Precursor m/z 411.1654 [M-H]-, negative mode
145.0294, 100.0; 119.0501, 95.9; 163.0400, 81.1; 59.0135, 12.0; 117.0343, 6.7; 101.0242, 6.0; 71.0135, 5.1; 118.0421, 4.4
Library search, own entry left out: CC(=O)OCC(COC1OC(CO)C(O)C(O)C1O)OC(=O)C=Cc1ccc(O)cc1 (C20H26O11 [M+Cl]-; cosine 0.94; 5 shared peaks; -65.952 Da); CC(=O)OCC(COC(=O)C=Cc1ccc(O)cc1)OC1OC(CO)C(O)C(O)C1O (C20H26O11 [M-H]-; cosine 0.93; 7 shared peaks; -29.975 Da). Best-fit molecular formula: C20H28O9. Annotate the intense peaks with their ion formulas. 163.0400 C9H7O3-; 145.0294 C9H5O2-; 119.0501 C8H7O-; 117.0343 C8H5O-; 59.0135 C2H3O2-. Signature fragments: 163.0400 = coumarate, 59.0135 = acetate or sugar cross-ring ion. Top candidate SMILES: CC(CC(C)OC1OC(CO)C(O)C(O)C1O)OC(=O)C=Cc1ccc(O)cc1. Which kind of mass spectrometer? Orbitrap ID-X. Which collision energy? 45% (normalized).
